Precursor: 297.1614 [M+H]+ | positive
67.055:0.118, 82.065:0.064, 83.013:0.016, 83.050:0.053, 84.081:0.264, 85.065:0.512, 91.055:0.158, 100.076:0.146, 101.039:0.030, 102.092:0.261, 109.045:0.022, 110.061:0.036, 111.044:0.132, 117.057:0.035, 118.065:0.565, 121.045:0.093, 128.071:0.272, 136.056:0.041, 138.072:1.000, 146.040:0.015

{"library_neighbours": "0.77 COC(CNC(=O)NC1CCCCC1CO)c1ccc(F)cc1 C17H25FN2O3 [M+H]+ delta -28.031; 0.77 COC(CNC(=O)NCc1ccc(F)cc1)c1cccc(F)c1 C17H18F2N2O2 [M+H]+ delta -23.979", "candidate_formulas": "C15H21FN2O3 (+1.7 ppm), C11H20N8S (+3.2 ppm), C15H21F5 (-7.5 ppm), C23H20 (-8.0 ppm); 25 CHNOPSFCl formulas within 10 ppm", "formula": "C15H21FN2O3", "fragments": "138.072 C8H9FN+; 128.071 C6H10NO2+; 118.065 C8H8N+; 85.065 C5H9O+; 84.081 C5H10N+", "smiles": "COC(CNC(=O)N1CCCC1CO)c1ccc(F)cc1", "name": "N-[2-(4-fluorophenyl)-2-methoxyethyl]-2-(hydroxymethyl)pyrrolidine-1-carboxamide", "instrument": "Bruker timsTOF Pro 2", "collision_energy": "40 eV", "ccs": "168.4"}
